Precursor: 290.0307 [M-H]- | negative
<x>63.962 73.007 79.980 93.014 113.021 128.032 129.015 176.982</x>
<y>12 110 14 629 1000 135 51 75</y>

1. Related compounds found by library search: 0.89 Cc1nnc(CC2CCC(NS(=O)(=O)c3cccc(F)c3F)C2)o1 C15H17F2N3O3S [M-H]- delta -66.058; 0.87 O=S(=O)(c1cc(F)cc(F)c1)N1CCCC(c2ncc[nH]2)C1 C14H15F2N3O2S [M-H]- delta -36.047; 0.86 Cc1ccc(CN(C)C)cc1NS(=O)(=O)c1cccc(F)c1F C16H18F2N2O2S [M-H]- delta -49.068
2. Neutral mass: 291.0377
3. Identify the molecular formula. C11H11F2NO4S
4. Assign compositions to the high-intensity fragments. 176.982 C6H3F2O2S-; 113.021 C6H3F2-; 93.014 C6H2F-; 73.007 C6H-
5. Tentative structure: O=C(O)C1CCN(S(=O)(=O)c2cc(F)cc(F)c2)C1
6. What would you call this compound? 1-(3,5-difluorobenzenesulfonyl)pyrrolidine-3-carboxylic acid
7. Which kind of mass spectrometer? Bruker timsTOF Pro 2
8. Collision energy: 60 eV
9. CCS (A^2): 164.3
